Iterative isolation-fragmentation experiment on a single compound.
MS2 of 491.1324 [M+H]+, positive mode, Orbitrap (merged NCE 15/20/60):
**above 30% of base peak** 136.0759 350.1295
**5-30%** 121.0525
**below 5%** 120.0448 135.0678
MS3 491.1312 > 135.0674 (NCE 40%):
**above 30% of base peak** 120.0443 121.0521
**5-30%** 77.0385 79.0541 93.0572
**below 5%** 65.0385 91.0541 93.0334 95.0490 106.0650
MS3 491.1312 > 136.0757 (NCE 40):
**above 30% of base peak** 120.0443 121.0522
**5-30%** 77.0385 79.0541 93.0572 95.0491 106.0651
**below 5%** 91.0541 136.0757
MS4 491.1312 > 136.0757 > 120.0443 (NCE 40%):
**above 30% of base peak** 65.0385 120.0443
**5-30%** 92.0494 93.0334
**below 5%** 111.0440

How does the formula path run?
C23H27N2O6S2+ -(C15H18NO5S2)-> C8H9NO+
C23H27N2O6S2+ -(C15H17NO5S2)-> C8H10NO+ -(CH4)-> C7H6NO+
Formula	C23H26N2O6S2
Smiles	COc1ccccc1N(CC(O)CN(c1ccccc1)S(C)(=O)=O)S(=O)(=O)c1ccccc1
